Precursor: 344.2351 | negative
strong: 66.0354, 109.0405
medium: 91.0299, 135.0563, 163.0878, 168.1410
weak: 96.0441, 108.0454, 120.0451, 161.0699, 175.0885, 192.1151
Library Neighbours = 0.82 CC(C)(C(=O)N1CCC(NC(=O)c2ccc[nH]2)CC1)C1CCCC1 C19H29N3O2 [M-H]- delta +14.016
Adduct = [M-H]-
Neutral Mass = 345.2416
Formula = C20H31N3O2
Smiles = C1CC(NC(=O)c2ccc[nH]2)CCN1C(=O)C1CCC(C(C)C)CC1
Name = N-{1-[(1r,4r)-4-(propan-2-yl)cyclohexanecarbonyl]piperidin-4-yl}-1H-pyrrole-2-carboxamide
Instrument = Bruker timsTOF Pro 2
Collision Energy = 60 eV
Ccs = 203.4
